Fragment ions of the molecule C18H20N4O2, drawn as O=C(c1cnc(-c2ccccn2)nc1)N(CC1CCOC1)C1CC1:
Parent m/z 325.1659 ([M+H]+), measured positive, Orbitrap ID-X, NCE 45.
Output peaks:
strong (>30%): 67.0540 94.0648 100.0390 105.0445 157.0632 184.0504 186.0661 225.0772
medium (5-30%): 83.0489 156.0553 189.0532 196.0868 212.0817 224.0818 226.0974 325.1661
